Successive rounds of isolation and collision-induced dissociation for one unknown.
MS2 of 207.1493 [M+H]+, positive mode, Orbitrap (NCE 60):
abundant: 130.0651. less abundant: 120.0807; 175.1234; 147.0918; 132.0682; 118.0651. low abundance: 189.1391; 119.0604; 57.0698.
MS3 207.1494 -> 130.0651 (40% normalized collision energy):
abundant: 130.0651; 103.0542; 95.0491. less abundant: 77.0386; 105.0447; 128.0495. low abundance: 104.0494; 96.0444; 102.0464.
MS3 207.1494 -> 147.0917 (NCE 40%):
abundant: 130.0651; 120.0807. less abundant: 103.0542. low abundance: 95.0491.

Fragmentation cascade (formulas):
C12H19N2O+ -(C3H11NO)-> C9H8N+
C12H19N2O+ -(C3H8O)-> C9H11N2+
1. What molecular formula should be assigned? C12H18N2O
2. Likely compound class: Benzenoids > Benzene and substituted derivatives > Toluenes
3. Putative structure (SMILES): CCCCc1ccc(N=CNO)c(C)c1
